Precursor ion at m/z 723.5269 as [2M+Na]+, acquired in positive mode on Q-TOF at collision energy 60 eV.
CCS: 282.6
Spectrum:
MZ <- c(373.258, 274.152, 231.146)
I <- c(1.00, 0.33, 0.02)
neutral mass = 350.2682
formula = C19H34N4O2
smiles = C1CN(C(=O)NCC(NC(=O)N2CCC(C)CC2)C2CC2)CCC1C
